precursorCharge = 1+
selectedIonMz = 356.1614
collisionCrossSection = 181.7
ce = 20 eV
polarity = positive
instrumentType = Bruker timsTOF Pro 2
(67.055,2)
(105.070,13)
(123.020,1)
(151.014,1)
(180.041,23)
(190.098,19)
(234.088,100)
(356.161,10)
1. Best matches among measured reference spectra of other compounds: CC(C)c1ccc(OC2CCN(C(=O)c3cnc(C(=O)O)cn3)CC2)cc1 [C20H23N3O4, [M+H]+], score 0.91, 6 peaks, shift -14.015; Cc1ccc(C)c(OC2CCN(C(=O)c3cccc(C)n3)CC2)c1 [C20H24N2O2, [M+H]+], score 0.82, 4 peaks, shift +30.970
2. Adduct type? [M+H]+
3. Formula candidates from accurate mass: C19H21N3O4 (+2.6 ppm), C16H25ClF3NO2 (+4.3 ppm), C18H24F2NO2P (+8.0 ppm), C16H22F5NO2 (-8.3 ppm), C13H26ClN3O6 (+8.8 ppm); 57 CHNOPSFCl formulas within 10 ppm
4. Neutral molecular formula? C19H21N3O4
5. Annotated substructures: carboxylic acid, amide, benzene ring, piperidine
6. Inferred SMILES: O=C(O)c1cnc(C(=O)N2CCC(OCCc3ccccc3)CC2)cn1
7. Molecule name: 5-[4-(2-phenylethoxy)piperidine-1-carbonyl]pyrazine-2-carboxylic acid
